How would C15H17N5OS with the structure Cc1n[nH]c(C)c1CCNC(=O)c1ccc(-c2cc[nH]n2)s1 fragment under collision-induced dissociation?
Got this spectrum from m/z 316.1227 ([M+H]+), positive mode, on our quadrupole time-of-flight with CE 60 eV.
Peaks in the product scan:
105.045 100 C6H5N2+
121.011 73
177.012 52 C8H5N2OS+
122.007 49 C6H4NS+
149.017 31 C7H5N2S+
123.092 29 C7H11N2+
77.038 27
94.995 7 C5H3S+
78.034 6 C5H4N+
82.065 5
80.049 4 C5H6N+
67.042 3
Collision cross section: 176.0
